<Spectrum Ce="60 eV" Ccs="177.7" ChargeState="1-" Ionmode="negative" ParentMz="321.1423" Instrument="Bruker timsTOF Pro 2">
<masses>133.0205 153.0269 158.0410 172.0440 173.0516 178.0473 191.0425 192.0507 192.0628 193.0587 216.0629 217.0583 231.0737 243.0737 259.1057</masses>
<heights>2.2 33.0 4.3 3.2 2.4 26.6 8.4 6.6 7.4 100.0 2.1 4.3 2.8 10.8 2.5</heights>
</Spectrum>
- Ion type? [M-H]-
- What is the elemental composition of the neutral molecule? C17H20F2N2O2
- Present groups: methoxy, benzene ring, pyridine, aryl fluoride
- Which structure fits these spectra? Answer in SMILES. COC1(CNc2cc(C)nc3c(F)c(F)ccc23)CCOCC1
- Putative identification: 7,8-difluoro-N-[(4-methoxyoxan-4-yl)methyl]-2-methylquinolin-4-amine
